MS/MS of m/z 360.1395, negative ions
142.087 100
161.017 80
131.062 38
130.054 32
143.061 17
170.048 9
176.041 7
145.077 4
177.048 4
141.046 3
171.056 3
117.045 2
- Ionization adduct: [M-H]-
- Formula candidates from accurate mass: C9H25FN7O3PS (+1.8 ppm), C18H23N3O3S (+2.1 ppm), C12H23ClF3N5O2 (-6.8 ppm); 78 CHNOPSFCl formulas within 10 ppm
- So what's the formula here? C18H23N3O3S
- Major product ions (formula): 161.017 C8H5N2S-; 143.061 C9H7N2-; 142.087 C7H12NO2-; 131.062 C8H7N2-; 130.054 C8H6N2-
- Canonical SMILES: C(SC)c1nc2ccccc2n1CC(=O)NC1(C(=O)O)CCCCC1
- Instrument: Bruker timsTOF Pro 2
- Which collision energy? 60 eV
- Collision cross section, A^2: 191.8
